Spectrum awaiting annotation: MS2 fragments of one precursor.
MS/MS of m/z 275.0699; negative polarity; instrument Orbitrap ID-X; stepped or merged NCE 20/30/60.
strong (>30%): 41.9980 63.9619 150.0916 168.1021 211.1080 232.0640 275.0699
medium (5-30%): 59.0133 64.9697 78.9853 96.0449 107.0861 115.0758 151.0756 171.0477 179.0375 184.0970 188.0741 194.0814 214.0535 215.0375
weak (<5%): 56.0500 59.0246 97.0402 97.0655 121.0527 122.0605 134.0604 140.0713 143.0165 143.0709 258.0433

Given [M-H]-, one obtains M = 275.0699 + 1.0073 = 276.0772 Da.
Neutral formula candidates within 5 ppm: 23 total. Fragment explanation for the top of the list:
C8H18F2N2O2S2 -2.2 ppm, 56%
C13H13ClN4O -2.2 ppm, 42%
C10H16N2O5S -3.0 ppm, 100%
The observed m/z 168.1021 matches C9H14NO2-, which is contained in C10H16N2O5S and absent from C8H18F2N2O2S2.
Most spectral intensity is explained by C10H16N2O5S; it sits at -3.0 ppm with RDBE 4.
What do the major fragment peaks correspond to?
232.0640 C9H14NO4S-, loss of isocyanic acid (CHNO)
168.1021 C9H14NO2-, loss of CHNO3S
150.0916 C9H12NO-, loss of CH3NO4S
63.9619 O2S-, loss of C10H15N2O3
41.9980 CNO-, loss of C9H15NO4S; cyanate
Solution: Biotin sulfone (C10H16N2O5S), SMILES O=C(O)CCCCC1C2NC(=O)NC2CS1(=O)=O.
What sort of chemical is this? Biotin and derivatives
